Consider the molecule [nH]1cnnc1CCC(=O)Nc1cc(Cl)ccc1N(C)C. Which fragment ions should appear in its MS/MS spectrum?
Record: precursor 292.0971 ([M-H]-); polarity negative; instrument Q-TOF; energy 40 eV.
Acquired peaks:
pk 94.0402 100 C4H4N3-; pk 95.0242 10; pk 122.0357 79 C5H4N3O-; pk 154.0300 22; pk 169.0530 59 C8H10ClN2-
